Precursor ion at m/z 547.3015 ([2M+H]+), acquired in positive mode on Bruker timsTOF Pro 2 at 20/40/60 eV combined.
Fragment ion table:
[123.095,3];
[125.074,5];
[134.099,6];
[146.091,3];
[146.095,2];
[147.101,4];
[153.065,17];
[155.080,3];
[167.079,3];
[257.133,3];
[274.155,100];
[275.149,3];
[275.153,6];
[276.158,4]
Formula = C15H19N3O2
Smiles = CN1CCN(C(=O)C2CCC(=O)N2)Cc2ccccc21
